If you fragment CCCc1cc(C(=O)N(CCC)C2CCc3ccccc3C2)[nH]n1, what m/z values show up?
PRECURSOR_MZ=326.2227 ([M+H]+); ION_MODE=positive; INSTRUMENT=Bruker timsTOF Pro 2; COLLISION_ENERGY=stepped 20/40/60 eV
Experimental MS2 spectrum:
mz_values: [91.0548, 108.0324, 116.0628, 129.0707, 131.0865, 137.0719, 196.1453, 326.2234]
intensity_values: [0.25, 0.04, 0.06, 0.05, 0.56, 1.00, 0.94, 0.06]
